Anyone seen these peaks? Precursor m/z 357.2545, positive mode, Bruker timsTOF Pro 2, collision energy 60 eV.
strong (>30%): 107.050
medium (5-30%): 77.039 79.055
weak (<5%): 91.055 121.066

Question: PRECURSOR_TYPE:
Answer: [M+H]+
Question: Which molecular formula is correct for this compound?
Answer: C22H32N2O2
Question: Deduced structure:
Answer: O=C1CCCCN1C1CCN(Cc2ccccc2OC2CCCC2)CC1
